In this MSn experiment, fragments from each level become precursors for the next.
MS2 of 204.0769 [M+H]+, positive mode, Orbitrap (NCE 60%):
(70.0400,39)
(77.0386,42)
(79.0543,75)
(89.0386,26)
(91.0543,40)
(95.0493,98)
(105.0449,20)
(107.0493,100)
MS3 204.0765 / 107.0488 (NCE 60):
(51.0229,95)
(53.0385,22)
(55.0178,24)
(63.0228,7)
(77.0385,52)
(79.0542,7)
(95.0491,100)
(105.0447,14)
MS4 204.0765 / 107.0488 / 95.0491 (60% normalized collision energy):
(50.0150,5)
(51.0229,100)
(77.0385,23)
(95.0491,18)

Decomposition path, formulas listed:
C10H10N3O2+, minus C3H3N3O gives C7H7O+, minus C gives C6H7O+
{"formula": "C10H9N3O2", "smiles": "Cc1cc(C(=O)O)ccc1-n1cncn1", "name": "3-methyl-4-(1H-1,2,4-triazol-1-yl)benzoic acid"}
